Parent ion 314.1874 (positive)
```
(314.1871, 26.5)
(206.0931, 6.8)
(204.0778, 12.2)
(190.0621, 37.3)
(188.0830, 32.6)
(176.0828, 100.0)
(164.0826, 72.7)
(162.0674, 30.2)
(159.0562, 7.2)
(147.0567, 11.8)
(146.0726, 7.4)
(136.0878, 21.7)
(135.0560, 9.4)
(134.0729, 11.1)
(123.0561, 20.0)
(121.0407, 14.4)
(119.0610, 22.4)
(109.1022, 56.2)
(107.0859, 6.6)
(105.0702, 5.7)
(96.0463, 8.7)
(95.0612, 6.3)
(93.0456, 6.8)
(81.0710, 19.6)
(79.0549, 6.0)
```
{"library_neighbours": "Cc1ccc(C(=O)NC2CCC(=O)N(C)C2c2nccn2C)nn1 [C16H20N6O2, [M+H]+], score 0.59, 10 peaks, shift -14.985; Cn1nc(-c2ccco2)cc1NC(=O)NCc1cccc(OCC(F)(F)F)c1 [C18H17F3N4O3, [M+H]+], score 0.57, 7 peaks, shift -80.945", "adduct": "[M+H]+", "candidate_formulas": "C15H24FN3O3 (-0.1 ppm), C13H26F3N3S (+0.5 ppm), C18H23N3O2 (+3.5 ppm), C11H20FN9O (+8.4 ppm), C15H24F5N (-8.8 ppm); 26 CHNOPSFCl formulas within 10 ppm", "formula": "C18H23N3O2", "smiles": "C=CC1(CC(=O)Nc2cn(C)nc2-c2ccco2)CCCCC1", "name": "2-(1-ethenylcyclohexyl)-N-[3-(furan-2-yl)-1-methyl-1H-pyrazol-4-yl]acetamide", "instrument": "Bruker timsTOF Pro 2", "collision_energy": "40 eV", "ccs": "179.5"}
